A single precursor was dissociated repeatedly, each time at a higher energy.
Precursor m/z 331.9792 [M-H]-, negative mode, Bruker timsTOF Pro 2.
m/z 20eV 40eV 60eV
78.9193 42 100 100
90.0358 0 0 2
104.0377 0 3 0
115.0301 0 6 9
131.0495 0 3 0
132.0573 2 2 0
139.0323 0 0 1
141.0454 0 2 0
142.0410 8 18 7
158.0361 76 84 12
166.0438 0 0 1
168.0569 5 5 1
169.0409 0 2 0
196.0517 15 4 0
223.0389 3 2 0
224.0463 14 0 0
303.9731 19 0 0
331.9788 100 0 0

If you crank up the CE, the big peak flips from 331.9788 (C12H7BrN5O2-) to 78.9193 (Br-).
{"fragments": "78.9193 Br-", "formula": "C12H8BrN5O2", "smiles": "O=C(Nc1cccc(-n2cnnn2)c1)c1ccc(Br)o1"}
